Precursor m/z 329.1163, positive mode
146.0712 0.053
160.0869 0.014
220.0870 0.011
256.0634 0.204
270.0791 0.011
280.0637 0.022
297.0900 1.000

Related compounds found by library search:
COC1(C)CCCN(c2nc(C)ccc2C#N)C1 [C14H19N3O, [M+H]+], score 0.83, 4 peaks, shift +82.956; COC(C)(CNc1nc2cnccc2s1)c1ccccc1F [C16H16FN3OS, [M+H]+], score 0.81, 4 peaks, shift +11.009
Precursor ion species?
[M+H]+
Monoisotopic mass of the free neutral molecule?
328.1091
Formulas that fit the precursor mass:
C17H17ClN4O (-0.2 ppm), C16H17N4O2P (+0.3 ppm), C16H21ClO5 (+3.9 ppm), C7H17F5N6OS (-4.4 ppm), C20H15F3O (+4.6 ppm); 33 CHNOPSFCl formulas within 5 ppm
Neutral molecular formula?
C17H17ClN4O
Calculated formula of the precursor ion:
C17H18ClN4O+
What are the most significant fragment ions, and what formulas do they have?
297.0900 C16H14ClN4+
What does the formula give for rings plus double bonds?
11
What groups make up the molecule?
methoxy; benzene ring; pyridine; pyrimidine; aryl chloride
Tentative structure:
COC(C)(CNc1ncnc2cnccc12)c1cccc(Cl)c1
MS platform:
Orbitrap ID-X
Energy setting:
NCE 30%
